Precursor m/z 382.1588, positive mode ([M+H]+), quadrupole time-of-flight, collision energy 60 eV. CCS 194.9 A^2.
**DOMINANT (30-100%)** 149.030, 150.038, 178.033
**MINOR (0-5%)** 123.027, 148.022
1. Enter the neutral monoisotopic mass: 381.1511
2. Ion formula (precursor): C21H24N3O2S+
3. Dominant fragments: 178.033 C9H8NOS+; 150.038 C8H8NS+; 149.030 C8H7NS+
4. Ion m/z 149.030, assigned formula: C8H7NS+
5. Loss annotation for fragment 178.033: C12H16N2O
6. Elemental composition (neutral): C21H23N3O2S
7. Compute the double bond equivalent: 12
8. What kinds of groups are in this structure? amide, tertiary amine, benzene ring, piperazine, thiazole
9. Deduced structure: Cn1c(=O)sc2cc(CN3CCN(C(=O)Cc4ccccc4)CC3)ccc21
